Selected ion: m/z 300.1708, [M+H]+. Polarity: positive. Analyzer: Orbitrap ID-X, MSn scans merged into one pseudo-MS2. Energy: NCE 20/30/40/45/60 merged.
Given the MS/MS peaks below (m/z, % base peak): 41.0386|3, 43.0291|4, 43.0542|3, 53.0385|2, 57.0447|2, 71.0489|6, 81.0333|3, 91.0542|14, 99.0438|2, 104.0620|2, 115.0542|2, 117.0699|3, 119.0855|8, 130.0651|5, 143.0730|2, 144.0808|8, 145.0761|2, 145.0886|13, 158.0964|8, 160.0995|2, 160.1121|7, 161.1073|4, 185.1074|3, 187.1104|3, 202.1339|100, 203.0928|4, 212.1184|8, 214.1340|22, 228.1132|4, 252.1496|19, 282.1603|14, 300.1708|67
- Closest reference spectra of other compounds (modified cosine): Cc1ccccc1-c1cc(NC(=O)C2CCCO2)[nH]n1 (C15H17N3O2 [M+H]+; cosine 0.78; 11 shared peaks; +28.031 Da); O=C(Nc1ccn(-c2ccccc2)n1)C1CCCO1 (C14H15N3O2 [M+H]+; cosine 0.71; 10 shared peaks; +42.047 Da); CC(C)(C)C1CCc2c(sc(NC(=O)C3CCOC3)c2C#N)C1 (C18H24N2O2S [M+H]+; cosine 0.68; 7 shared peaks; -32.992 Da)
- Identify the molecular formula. C17H21N3O2
- Precursor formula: C17H22N3O2+
- Peak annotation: 282.1603 C17H20N3O+; 252.1496 C16H18N3+; 228.1132 C13H14N3O+; 214.1340 C13H16N3+; 212.1184 C13H14N3+; 202.1339 C12H16N3+; 119.0855 C9H11+; 71.0489 C4H7O+
- Identify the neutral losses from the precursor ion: H2O (water) to 282.1603
- functional_groups: amide, benzene ring, pyrazole
- Canonical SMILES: Cc1cc(C)c(-c2cc(NC(=O)C3CCOC3)n[nH]2)cc1C
